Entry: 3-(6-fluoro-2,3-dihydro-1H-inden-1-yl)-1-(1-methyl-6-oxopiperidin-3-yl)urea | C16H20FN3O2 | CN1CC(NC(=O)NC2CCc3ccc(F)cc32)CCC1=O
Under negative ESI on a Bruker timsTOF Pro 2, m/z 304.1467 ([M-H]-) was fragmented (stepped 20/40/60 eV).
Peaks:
dominant: 148.0572 304.1461. intermediate: 95.0299 96.0441 127.0880 150.0718. minor: 170.0903 176.0526.
CCS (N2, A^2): 177.9
